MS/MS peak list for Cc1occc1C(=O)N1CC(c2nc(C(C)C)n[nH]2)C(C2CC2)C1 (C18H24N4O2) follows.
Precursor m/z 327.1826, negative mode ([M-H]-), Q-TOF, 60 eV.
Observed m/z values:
- 30-100%: 174.1036 [C10H12N3-],176.1198 [C10H14N3-]
- 5-30%: 203.1313 [C11H15N4-],160.0884 [C9H10N3-],219.1611 [C12H19N4-],136.0887 [C7H10N3-],108.0561 [C5H6N3-],123.0801 [C8H11O-],173.0953,158.0734 [C9H8N3-],120.0581 [C6H6N3-]
- 0-5%: 121.0643 [C8H9O-],217.1454 [C12H17N4-],175.1111,311.1542 [C17H19N4O2-]
